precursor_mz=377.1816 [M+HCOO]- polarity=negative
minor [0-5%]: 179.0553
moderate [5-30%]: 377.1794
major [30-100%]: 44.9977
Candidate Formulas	C16H28O7 (-0.3 ppm), C17H27ClF2N2 (+0.9 ppm), C15H23F3N4O (+3.0 ppm), C15H26F2N4S (-3.7 ppm), C13H20N10O (+3.7 ppm); 15 CHNOPSFCl formulas within 5 ppm
Formula	C16H28O7
Precursor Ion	C17H29O9-
Fragments	44.9977 CHO2-
Class	Prenol lipids / Terpene glycosides
Np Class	Terpenoids; Monoterpenoids
Smiles	CC(C)=CCC(O)C(C)=CCOC1OC(CO)C(O)C(O)C1O
Name	Rosiridin
Instrument	Orbitrap ID-X
Collision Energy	NCE 15%
